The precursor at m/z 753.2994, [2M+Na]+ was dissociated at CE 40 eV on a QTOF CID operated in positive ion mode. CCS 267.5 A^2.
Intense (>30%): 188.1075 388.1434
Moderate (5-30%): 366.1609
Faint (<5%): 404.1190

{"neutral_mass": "365.1540", "formula": "C21H20FN3O2", "fragments": "388.1434 C21H20FN3NaO2+; 188.1075 C12H14NO+", "smiles": "O=C(NC(C)c1cccc(N2CCCC2=O)c1)c1cc2cc(F)ccc2[nH]1", "name": "5-fluoro-N-{1-[3-(2-oxopyrrolidin-1-yl)phenyl]ethyl}-1H-indole-2-carboxamide"}
